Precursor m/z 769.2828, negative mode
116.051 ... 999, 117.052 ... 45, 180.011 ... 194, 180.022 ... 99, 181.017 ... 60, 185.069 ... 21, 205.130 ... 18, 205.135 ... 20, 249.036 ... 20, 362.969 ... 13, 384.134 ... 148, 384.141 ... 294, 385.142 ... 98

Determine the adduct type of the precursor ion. [2M-H]-. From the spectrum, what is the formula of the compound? C20H23N3O3S. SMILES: Cc1cc(C)c(NC(=O)CN(C)S(=O)(=O)Cc2ccc(C#N)cc2)c(C)c1. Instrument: Bruker timsTOF Pro 2. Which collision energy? 40 eV. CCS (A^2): 277.1.
